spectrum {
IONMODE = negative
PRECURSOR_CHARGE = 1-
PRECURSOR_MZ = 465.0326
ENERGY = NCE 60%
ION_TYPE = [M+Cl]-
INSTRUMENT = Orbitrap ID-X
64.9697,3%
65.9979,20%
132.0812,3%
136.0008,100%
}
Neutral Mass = 430.0633
Formula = C18H17F3N2O3S2
Precursor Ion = C18H17ClF3N2O3S2-
Fragments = 132.0812 C9H10N-; 65.9979 C3NO-
Smiles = Cc1sc(-c2cc(C(F)(F)F)on2)cc1S(=O)(=O)NCC(C)c1ccccc1
